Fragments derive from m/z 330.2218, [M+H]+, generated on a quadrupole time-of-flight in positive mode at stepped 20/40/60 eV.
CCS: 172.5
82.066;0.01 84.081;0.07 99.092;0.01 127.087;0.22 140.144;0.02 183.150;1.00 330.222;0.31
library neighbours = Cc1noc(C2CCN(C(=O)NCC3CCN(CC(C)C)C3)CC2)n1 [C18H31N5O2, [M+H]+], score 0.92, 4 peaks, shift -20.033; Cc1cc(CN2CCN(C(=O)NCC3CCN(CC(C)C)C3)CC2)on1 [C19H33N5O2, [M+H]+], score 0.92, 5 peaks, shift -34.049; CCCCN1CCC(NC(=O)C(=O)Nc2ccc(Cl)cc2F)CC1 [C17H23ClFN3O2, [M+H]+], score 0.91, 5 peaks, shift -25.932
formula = C16H31N3O2S
smiles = C(C)(C)CN1CCCC1CNC(=O)N1CCS(=O)CC(C)C1
